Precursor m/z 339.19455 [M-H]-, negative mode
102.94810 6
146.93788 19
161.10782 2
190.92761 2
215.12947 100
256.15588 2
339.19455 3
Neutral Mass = 340.2012
Formula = C18H24N6O
Instrument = Orbitrap ID-X
Collision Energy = NCE 30
